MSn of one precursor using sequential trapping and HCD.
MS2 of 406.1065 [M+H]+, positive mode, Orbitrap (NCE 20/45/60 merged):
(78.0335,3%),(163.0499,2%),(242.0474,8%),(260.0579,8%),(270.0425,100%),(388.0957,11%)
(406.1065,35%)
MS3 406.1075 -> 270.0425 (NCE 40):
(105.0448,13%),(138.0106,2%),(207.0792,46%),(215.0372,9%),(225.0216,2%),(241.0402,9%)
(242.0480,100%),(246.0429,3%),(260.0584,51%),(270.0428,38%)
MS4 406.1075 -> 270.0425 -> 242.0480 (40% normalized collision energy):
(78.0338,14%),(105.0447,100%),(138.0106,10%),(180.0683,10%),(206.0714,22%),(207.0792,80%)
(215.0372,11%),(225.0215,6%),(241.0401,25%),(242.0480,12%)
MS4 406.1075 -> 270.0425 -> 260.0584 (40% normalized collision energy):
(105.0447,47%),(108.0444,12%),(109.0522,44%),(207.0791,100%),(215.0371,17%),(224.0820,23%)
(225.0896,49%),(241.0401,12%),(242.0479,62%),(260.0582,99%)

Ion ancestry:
C21H17ClN5O2+ -(C7H8N2O)-> C14H9ClN3O+ -(CO)-> C13H9ClN3+
Deduce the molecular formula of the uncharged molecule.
C21H16ClN5O2
Structure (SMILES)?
CNC(=O)c1cc(C(=O)c2ccc3nc(Nc4ccc(Cl)cc4)[nH]c3c2)ccn1
Title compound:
4-{2-[(4-CHLOROPHENYL)AMINO]-1H-1,3-BENZODIAZOLE-5-CARBONYL}-N-METHYLPYRIDINE-2-CARBOXAMIDE
